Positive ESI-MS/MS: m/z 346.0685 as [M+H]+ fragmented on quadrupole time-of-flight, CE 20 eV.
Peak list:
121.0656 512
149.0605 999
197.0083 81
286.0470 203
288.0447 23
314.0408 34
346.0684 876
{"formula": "C16H15N3O2S2", "smiles": "COC(=O)C(Sc1nnc(-c2cccs2)n1C)c1ccccc1"}
